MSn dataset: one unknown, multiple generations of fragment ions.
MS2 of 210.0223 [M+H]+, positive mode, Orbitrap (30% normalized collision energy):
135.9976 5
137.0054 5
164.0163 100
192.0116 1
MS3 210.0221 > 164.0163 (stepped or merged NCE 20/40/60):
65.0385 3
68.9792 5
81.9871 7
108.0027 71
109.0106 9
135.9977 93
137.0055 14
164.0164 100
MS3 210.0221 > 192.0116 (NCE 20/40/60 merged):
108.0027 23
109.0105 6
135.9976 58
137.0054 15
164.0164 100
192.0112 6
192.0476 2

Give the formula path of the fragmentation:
C9H8NO3S+ -(CH2O2)-> C8H6NOS+
C9H8NO3S+ -(H2O)-> C9H6NO2S+
Question: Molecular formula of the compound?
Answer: C9H7NO3S
Question: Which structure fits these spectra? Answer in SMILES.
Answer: O=C(O)Cn1sc2ccccc2c1=O
